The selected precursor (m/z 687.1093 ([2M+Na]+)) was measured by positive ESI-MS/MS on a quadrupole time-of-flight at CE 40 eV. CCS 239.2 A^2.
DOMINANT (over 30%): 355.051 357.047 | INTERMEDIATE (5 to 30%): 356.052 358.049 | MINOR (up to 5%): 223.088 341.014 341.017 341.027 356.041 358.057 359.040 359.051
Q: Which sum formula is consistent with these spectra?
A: C13H17ClN2O4S
Q: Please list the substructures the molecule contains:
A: sulfone, methoxy, urea, benzene ring, aryl chloride
Q: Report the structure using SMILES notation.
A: COc1ccc(Cl)cc1CNC(=O)NC1CCS(=O)(=O)C1
